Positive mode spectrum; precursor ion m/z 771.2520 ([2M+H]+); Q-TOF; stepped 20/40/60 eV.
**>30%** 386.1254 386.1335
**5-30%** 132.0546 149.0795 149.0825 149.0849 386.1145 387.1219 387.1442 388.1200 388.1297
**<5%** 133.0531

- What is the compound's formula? C18H19N5O3S
- Top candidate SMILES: CS(=O)(=O)N1Cc2ccccc2CC1C(=O)NCc1nnc2ccccn12
